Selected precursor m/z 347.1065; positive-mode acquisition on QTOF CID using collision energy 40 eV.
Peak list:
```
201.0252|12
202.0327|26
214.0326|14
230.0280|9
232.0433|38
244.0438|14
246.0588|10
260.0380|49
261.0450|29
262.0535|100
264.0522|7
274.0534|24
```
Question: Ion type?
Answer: [M+H]+
Question: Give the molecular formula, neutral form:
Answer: C17H18N2O4S
Question: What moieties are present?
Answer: ester; amide; methoxy; benzene ring; thiazole
Question: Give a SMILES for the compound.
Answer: O=C(OC)c1cnc(C=Cc2ccc(OCC(=O)NCC)cc2)s1
Question: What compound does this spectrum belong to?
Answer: methyl 2-(2-{4-[(ethylcarbamoyl)methoxy]phenyl}ethenyl)-1,3-thiazole-5-carboxylate
